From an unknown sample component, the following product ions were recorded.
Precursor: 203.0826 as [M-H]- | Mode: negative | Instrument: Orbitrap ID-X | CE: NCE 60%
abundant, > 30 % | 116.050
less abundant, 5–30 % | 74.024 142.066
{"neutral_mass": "204.0899", "precursor_ion": "C11H11N2O2-", "formula": "C11H12N2O2", "rdbe": "7", "smiles": "NC(Cc1c[nH]c2ccccc12)C(=O)O", "name": "L-tryptophan"}
